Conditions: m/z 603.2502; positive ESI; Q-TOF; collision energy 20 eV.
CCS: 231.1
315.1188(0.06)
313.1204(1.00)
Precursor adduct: [2M+Na]+. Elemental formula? C12H22N2O4S.
